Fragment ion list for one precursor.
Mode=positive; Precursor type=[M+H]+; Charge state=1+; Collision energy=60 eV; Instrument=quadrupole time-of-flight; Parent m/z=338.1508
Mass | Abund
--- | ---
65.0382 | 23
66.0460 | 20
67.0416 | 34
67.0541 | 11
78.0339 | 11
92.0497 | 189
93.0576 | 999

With [M+H]+ as the ion type, we get M = 338.1508 - 1.0073 = 337.1435.
49 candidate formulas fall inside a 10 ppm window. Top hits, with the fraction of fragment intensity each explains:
C12H19N9OS +0.6 ppm, 100%
C19H19N3O3 +2.6 ppm, 100%
C17H16FN7 -4.7 ppm, 100%
C19H19F4N -5.5 ppm, 100%
Candidates C19H19N3O3 and C17H16FN7 explain the spectrum equally; C19H19N3O3 is correct (+2.6 ppm, RDBE 12).
Interpreting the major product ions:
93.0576 C6H7N+, loss of C13H13N2O3
92.0497 C6H6N+, loss of C13H14N2O3
Bond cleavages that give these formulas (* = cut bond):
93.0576 *Cc1cccnc1
92.0497 *Cc1cccnc1
The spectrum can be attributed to 3-({3-[5-(oxan-4-yl)-1,2,4-oxadiazol-3-yl]phenoxy}methyl)pyridine, C19H19N3O3, c1cncc(COc2cccc(-c3noc(C4CCOCC4)n3)c2)c1.
